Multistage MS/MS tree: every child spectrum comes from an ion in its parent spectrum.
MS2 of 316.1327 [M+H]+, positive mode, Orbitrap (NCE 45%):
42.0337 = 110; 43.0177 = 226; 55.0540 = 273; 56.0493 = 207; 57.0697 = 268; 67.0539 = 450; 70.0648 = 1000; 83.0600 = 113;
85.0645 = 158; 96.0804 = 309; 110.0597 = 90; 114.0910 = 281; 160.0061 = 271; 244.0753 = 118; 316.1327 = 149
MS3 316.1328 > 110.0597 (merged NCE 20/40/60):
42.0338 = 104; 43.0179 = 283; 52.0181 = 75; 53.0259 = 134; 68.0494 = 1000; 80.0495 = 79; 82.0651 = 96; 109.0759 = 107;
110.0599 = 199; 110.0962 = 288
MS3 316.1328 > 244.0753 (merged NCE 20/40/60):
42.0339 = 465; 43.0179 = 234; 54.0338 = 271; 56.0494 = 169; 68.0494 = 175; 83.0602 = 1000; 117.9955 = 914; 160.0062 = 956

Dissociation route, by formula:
C13H22N3O4S+ -(C7H14N2O3S)-> C6H8NO+
C13H22N3O4S+ -(C4H8O)-> C9H14N3O3S+
1. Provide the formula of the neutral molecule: C13H21N3O4S
2. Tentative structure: Cc1noc(C)c1S(=O)(=O)NC1CN(C2CCOCC2)C1
